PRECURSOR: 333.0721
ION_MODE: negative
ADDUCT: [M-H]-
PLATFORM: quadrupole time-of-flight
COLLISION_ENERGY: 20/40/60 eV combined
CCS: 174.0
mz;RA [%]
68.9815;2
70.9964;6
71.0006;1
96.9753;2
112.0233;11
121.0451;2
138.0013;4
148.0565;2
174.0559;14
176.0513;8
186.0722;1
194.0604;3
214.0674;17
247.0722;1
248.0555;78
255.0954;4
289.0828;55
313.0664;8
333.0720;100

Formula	C16H15FN2O3S
Smiles	C1c2c(C(=O)O)ccc(F)c2CCN1C(=O)Cc1csc(C)n1
